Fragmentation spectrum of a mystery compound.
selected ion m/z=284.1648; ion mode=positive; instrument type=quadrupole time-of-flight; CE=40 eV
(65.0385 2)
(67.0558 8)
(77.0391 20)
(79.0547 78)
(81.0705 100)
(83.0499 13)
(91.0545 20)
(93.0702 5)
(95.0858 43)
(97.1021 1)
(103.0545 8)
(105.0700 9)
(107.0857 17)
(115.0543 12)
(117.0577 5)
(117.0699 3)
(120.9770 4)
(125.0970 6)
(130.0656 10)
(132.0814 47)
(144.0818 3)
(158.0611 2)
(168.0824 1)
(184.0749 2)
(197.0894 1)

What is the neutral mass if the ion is [M+H-NH3]+? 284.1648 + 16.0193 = 300.1841 Da.
For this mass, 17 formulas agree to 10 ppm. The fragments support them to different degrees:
C18H24N2O2 +1.0 ppm, 97%
C11H24N8S -1.3 ppm, 92%
C11H21FN8O +6.1 ppm, 97%
C16H23F3N2 +9.1 ppm, 91%
C14H20N8 +9.9 ppm, 92%
Candidate C18H24N2O2 preferred (+1.0 ppm, RDBE 8); candidates such as C11H21FN8O achieve the same coverage only with more heteroatom kinds.
Fragment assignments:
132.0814 C9H10N+, loss of C9H12O2
107.0857 C8H11+, loss of C10H11NO2
95.0858 C7H11+, loss of C11H11NO2
91.0545 C7H7+, loss of C11H15NO2; benzyl/tropylium
81.0705 C6H9+, loss of C12H13NO2
79.0547 C6H7+, loss of C12H15NO2
77.0391 C6H5+, loss of C12H17NO2; phenyl
Our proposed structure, NC1c2ccccc2CC1NC(=O)C1(C2CC2)CCOCC1, matches the formula C18H24N2O2.
